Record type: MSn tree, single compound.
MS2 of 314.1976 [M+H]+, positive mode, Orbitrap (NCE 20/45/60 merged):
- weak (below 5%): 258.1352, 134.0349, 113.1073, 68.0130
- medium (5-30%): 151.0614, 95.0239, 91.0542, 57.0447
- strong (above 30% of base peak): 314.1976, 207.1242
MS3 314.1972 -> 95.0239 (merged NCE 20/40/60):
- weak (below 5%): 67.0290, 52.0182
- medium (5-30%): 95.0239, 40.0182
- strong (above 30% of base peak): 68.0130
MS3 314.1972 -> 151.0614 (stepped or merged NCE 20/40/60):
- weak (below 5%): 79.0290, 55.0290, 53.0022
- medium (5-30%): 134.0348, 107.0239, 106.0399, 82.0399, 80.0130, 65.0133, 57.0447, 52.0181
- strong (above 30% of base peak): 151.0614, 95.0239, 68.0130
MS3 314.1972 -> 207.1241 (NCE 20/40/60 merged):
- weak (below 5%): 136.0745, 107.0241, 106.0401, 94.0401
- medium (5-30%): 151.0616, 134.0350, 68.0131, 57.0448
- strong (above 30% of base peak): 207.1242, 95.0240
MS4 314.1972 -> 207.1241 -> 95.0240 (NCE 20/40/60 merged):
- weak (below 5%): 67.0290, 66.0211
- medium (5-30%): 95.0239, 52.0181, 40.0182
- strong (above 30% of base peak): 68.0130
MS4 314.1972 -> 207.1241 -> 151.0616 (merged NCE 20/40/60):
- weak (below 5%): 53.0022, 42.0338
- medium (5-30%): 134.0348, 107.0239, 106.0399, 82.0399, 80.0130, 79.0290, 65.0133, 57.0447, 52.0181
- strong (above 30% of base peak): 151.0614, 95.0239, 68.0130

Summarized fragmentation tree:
C17H24N5O+ -(C11H17N)-> C6H7N4O+
C17H24N5O+ -(C7H9N)-> C10H15N4O+ -(C4H8)-> C6H7N4O+
- Formula: C17H23N5O
- Identify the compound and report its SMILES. CCCCN(C)c1ncc(C(=O)NCc2ccccc2)c(N)n1
- Identified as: 4-AMINO-N-BENZYL-2-[BUTYL(METHYL)AMINO]PYRIMIDINE-5-CARBOXAMIDE
